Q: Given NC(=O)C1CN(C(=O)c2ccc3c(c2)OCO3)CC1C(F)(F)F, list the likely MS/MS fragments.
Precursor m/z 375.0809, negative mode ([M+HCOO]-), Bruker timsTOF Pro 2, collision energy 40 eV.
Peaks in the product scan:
strong (>30%): 164.0355 [C8H6NO3-] 269.0568 [C14H9N2O4-]
medium (5-30%): 92.0142 [C5H2NO-] 112.0197 [C8H2N-] 132.0256 226.0505 [C13H8NO3-]
weak (<5%): 93.0341 [C6H5O-] 122.0234 [C4H3F3N-] 197.0482 198.0559 [C12H8NO2-] 239.0456 241.0607 [C13H9N2O3-]
CCS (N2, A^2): 177.7
